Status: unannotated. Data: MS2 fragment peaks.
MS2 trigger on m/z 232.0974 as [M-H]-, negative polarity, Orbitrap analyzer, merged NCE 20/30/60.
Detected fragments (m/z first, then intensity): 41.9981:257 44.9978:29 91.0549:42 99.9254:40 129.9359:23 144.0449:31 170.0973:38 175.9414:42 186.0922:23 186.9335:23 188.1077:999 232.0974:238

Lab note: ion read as [M-H]-, so M = 232.0974 + 1.0073 = 233.1047 Da.
With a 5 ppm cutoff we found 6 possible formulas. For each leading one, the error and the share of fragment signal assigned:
C11H17F2NS -1.3 ppm, 3%
C8H16ClN5O +1.5 ppm, 19%
C7H16N5O2P +2.2 ppm, 21%
C13H15NO3 -2.2 ppm, 92%
C6H12FN7O2 +4.4 ppm, 23%
m/z 188.1077 unexplained by C6H12FN7O2; explained by C13H15NO3 as C12H14NO-.
Consensus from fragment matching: C13H15NO3 (-2.2 ppm error, RDBE 7).
Identify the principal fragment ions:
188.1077 C12H14NO-, loss of carbon dioxide (CO2)
170.0973 C12H12N-, loss of CH2O3
144.0449 C9H6NO-, loss of C4H8O2
91.0549 C7H7-, loss of C6H7NO3
41.9981 CNO-, loss of C12H14O2; cyanate
Observed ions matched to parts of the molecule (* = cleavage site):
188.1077 *C(C(C)C)N1Cc2ccccc2C1=O
144.0449 *C(*)N1Cc2ccccc2C1=O
91.0549 *Cc1ccccc1*
From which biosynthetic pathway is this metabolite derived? Alkaloids > Pseudoalkaloids
Record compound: (2R)-3-methyl-2-(1-oxo-2,3-dihydro-1H-isoindol-2-yl)butanoic acid [C13H15NO3] CC(C)C(C(=O)O)N1Cc2ccccc2C1=O
